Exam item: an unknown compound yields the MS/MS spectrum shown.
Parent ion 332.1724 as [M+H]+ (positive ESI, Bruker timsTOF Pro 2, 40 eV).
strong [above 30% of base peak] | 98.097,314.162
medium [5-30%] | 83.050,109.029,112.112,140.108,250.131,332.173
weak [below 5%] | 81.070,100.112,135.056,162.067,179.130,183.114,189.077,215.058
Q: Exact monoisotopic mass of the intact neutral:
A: 331.1644
Q: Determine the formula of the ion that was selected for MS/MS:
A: C16H22N5O3+
Q: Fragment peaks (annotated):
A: 314.162 C16H20N5O2+, 250.131 C11H16N5O2+, 112.112 C7H14N+, 109.029 C6H5O2+, 98.097 C6H12N+
Q: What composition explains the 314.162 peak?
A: C16H20N5O2+
Q: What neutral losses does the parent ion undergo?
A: H2O (water) to 314.162
Q: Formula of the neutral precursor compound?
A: C16H21N5O3
Q: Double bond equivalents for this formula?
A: 9
Q: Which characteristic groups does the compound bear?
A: amide, furan
Q: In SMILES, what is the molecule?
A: Cc1ccoc1C(=O)Nc1ncn(CC(=O)N2CCCCCC2)n1
